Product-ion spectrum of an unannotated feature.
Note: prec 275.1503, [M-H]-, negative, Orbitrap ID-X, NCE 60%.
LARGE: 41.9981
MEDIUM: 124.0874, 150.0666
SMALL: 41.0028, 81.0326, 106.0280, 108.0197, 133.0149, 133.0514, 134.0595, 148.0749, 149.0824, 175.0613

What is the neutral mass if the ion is [M-H]-? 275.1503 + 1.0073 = 276.1576 Da.
5 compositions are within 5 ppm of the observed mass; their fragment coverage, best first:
C14H20N4O2 -3.8 ppm, 99%
C9H21ClN8 -0.7 ppm, 20%
C14H28OS2 -2.1 ppm, 2%
Only C14H20N4O2 explains m/z 41.9981, assigning it to CNO-; C9H21ClN8 does not.
The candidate C14H20N4O2 wins on explained fragment intensity; error -3.8 ppm, RDBE 7.
Can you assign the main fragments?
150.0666 C7H8N3O-, loss of C7H11NO
124.0874 C6H10N3-, loss of C8H9NO2
108.0197 C4H2N3O-, loss of C10H17NO
81.0326 C3H3N3-, loss of C11H16NO2
41.9981 CNO-, loss of C13H19N3O; cyanate
Best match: CC#CCCCC(=O)Nc1c(C(N)=O)n[nH]c1C(C)C [C14H20N4O2]
